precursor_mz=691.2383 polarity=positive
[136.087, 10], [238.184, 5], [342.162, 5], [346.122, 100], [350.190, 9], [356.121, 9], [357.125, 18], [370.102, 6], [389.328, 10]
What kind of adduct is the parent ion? [2M+H]+. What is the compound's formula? C17H19N3O3S. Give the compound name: 2-methyl-N-(5-methylpyridin-2-yl)-4-(2-oxopyrrolidin-1-yl)benzene-1-sulfonamide. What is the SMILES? Cc1ccc(NS(=O)(=O)c2ccc(N3CCCC3=O)cc2C)nc1. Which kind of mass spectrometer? Bruker timsTOF Pro 2. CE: 40 eV. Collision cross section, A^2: 246.5.
